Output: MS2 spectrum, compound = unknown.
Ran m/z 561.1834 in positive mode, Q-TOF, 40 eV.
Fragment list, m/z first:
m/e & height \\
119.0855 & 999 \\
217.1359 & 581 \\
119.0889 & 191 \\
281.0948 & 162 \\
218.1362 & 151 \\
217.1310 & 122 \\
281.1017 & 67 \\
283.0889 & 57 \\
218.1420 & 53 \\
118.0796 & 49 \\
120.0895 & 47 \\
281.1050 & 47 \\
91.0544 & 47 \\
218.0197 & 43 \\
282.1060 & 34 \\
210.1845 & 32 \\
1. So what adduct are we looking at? [2M+H]+
2. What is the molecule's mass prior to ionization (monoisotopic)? 280.0882
3. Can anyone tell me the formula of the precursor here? C26H33N4O6S2+
4. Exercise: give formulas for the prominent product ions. 281.0948 C13H17N2O3S+, 119.0855 C9H11+, 91.0544 C7H7+
5. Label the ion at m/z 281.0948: C13H17N2O3S+
6. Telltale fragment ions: 91.0544 = benzyl/tropylium
7. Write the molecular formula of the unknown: C13H16N2O3S
8. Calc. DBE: 7
9. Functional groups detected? sulfone; benzene ring
10. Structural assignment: Cc1ccc(C)c(CS(=O)(=O)Cc2nnc(C)o2)c1
